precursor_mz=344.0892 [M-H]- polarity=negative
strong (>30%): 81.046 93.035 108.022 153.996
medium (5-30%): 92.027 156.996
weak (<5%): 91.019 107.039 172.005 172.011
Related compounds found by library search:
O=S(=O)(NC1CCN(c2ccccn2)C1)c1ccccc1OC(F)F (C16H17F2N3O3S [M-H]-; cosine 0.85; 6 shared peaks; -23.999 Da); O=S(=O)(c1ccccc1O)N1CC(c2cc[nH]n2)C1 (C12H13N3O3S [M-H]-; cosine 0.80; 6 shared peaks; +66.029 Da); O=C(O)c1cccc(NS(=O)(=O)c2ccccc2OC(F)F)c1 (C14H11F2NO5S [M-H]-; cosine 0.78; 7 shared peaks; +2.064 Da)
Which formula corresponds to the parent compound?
C14H17F2N3O3S
For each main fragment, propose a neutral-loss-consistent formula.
156.996 C6H5O3S-; 153.996 C6H4NO2S-; 93.035 C6H5O-; 81.046 C4H5N2-
Structure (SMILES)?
Cc1nccn1CCCNS(=O)(=O)c1ccccc1OC(F)F
Which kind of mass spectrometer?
Bruker timsTOF Pro 2
Energy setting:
60 eV
CCS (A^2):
173.6
